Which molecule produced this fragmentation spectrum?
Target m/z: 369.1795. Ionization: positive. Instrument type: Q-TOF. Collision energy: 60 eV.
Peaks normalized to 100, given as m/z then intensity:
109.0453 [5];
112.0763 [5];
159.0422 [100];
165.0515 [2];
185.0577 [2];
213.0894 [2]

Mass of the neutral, [M+H]+ basis: 369.1795 - 1.0073 = 368.1722 Da
Formula: C19H23F3N2O2, +2.9 ppm, RDBE 8 (one of 67 candidates at 10 ppm).
Interpreting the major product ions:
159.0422 C8H6F3+, loss of C11H18N2O2
112.0763 C6H10NO+, loss of C13H14F3NO
109.0453 C7H6F+, loss of C12H18F2N2O2
Fragment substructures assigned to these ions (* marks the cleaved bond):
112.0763 *CCNC(=O)C1CC1
Conclusion: N-[2-(cyclopropylformamido)ethyl]-1-[3-(trifluoromethyl)phenyl]cyclopentane-1-carboxamide, C19H23F3N2O2, O=C(NCCNC(=O)C1(c2cccc(C(F)(F)F)c2)CCCC1)C1CC1.
